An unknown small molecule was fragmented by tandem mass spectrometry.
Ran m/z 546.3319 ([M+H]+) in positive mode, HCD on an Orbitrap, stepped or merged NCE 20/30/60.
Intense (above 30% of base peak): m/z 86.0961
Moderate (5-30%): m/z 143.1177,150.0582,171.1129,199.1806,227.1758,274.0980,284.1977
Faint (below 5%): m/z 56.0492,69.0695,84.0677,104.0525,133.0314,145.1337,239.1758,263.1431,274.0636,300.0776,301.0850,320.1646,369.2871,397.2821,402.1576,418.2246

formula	C25H47N5O6S
smiles	CCC(C)C(N)C(=O)NC(C(=O)NCC(=O)NC(CC(C)C)C(=O)NC(CCSC)C(=O)O)C(C)CC
